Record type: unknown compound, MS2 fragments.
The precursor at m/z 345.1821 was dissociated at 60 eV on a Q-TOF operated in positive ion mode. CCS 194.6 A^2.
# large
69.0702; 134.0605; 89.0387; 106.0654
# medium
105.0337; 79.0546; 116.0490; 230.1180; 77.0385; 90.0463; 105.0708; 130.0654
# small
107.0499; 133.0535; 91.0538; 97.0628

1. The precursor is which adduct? [M+H]+
2. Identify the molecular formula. C19H24N2O4
3. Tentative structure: O=C(NC1(C(=O)O)CCC1)c1ccc(CNC(=O)C2CCCC2)cc1
